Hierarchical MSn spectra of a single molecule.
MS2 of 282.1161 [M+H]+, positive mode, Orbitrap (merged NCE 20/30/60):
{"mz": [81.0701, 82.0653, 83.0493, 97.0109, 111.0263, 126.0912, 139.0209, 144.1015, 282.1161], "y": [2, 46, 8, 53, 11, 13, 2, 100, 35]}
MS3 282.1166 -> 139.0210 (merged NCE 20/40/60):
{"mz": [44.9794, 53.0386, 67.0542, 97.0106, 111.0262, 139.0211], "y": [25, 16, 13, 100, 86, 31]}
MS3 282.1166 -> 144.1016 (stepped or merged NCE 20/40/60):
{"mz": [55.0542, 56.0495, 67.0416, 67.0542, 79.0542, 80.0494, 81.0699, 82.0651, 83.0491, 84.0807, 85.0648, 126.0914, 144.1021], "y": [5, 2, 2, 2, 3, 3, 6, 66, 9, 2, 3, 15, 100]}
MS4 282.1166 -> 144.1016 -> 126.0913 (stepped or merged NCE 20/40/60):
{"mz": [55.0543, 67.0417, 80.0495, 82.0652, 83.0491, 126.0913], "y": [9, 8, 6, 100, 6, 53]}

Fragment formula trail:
C14H20NO3S+ -(C7H13NO2)-> C7H7OS+
C14H20NO3S+ -(C7H6OS)-> C7H14NO2+ -(H2O)-> C7H12NO+
FORMULA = C14H19NO3S
SMILES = C1CN(C(=O)CCc2ccsc2)CCC1CC(=O)O
